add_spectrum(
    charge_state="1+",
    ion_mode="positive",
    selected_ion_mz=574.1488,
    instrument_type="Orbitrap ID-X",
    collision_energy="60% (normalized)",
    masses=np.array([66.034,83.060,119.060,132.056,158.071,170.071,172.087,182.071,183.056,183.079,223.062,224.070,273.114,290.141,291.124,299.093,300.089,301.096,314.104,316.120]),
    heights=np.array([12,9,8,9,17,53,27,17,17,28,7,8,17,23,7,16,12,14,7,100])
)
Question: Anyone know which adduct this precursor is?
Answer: [M+H]+
Question: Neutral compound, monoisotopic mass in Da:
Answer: 573.1406
Question: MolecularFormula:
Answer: C25H22F3N7O4S
Question: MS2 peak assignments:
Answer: 299.093 C18H11N4O+, 273.114 C17H13N4+, 182.071 C11H8N3+, 172.087 C10H10N3+, 170.071 C10H8N3+
Question: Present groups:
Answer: aniline nitrogen; sulfonamide; urea; benzene ring; pyrimidine; trifluoromethyl
Question: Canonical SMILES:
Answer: CN(c1ccc(NC(=O)Nc2ccc(OC(F)(F)F)cc2)cc1)c1ccnc(Nc2cccc(S(N)(=O)=O)c2)n1
